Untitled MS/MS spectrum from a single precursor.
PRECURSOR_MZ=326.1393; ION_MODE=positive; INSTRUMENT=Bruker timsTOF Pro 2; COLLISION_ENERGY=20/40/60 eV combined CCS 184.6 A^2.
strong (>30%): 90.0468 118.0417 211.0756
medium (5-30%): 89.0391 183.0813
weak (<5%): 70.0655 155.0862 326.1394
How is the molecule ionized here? [M+H]+
Which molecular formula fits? C19H19NO4
Structure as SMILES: O=C(O)C1CCCN1C(=O)c1ccc(COc2ccccc2)cc1
